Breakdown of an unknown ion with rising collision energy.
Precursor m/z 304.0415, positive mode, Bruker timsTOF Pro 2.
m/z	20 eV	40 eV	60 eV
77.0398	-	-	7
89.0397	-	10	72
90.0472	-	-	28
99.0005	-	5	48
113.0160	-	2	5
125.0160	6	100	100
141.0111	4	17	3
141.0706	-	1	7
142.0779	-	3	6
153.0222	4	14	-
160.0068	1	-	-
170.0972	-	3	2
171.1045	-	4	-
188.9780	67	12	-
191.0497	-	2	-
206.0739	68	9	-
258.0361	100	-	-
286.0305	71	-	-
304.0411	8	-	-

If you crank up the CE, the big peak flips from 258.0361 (C11H13ClNO2S+) to 125.0160 (C7H6Cl+).
{"adduct": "[M+H]+", "fragments": "286.0305 C12H13ClNO3S+; 258.0361 C11H13ClNO2S+; 188.9780 C7H6ClO2S+; 125.0160 C7H6Cl+; 90.0472 C7H6+; 89.0397 C7H5+", "formula": "C12H14ClNO4S", "smiles": "c1cc(C)cc(Cl)c1S(=O)(=O)N1CCC(C(=O)O)C1"}
